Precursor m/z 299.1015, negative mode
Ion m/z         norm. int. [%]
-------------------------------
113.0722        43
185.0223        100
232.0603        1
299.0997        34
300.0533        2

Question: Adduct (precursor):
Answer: [M-H]-
Question: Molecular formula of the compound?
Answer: C14H15F3N2O2
Question: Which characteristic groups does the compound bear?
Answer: amide; benzene ring; pyrrolidine; trifluoromethyl
Question: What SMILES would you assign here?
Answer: NC(=O)C1CCN(C(=O)Cc2cccc(C(F)(F)F)c2)C1
Question: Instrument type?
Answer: Bruker timsTOF Pro 2
Question: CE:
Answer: 20 eV
Question: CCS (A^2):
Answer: 166.5
